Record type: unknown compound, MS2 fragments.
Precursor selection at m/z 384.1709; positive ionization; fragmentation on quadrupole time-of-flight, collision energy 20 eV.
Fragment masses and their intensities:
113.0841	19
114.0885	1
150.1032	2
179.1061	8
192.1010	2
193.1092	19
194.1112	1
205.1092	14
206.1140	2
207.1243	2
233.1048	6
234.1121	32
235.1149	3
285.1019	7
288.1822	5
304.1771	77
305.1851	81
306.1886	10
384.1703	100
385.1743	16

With [M+H]+ as the ion type, we get M = 384.1709 - 1.0073 = 383.1636.
Searched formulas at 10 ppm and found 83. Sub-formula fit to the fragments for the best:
C16H23ClFN7O -0.1 ppm, 93%
C15H23FN7O2P +0.4 ppm, 92%
C16H25N5O4S +2.3 ppm, 95%
Tie-break: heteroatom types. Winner C16H25N5O4S (+2.3 ppm, RDBE 7); runner-up C16H23ClFN7O needs more element kinds.
Taking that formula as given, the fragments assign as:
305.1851 C15H23N5O2+, loss of CH3O2S
304.1771 C15H22N5O2+, loss of CH4O2S
285.1019 C11H17N4O3S+, loss of C5H9NO
205.1092 C10H13N4O+, loss of C6H13NO3S
193.1092 C9H13N4O+, loss of C7H13NO3S
ID: Cn1nccc1N1CCCC(N(CC(=O)N2CCCC2)S(C)(=O)=O)C1=O  FORMULA: C16H25N5O4S
